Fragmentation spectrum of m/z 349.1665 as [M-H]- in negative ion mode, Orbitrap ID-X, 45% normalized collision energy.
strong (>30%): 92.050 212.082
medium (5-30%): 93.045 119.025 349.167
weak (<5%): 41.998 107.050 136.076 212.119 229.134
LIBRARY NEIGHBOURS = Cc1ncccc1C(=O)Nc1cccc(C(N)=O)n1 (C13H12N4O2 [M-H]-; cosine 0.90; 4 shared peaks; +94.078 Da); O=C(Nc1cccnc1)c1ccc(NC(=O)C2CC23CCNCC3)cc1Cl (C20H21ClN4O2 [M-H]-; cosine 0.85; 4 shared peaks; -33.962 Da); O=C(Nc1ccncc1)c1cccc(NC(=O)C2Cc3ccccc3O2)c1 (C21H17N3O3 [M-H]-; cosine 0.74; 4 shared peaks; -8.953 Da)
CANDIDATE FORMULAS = C20H30OS2 (-0.1 ppm), C16H27FO7 (-0.9 ppm), C15H23ClN8 (+1.0 ppm), C20H22N4O2 (-1.4 ppm), C13H22N10S (-3.4 ppm); 24 CHNOPSFCl formulas within 5 ppm
FORMULA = C20H22N4O2
FRAGMENTS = 212.082 C12H10N3O-, 119.025 C6H3N2O-, 93.045 C5H5N2-, 92.050 C6H6N-
SMILES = O=C(Nc1cccnc1)c1ccc(NC(=O)C2CC23CCNCC3)cc1
